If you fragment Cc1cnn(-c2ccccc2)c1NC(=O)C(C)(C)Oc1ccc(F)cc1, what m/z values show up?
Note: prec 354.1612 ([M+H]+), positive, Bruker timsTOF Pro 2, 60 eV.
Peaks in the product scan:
- ion at 92.0505, 23
- ion at 105.0705, 28
- ion at 130.0658, 75
- ion at 145.0772, 37
- ion at 157.0768, 26
- ion at 172.0877, 100
- ion at 214.1346, 23
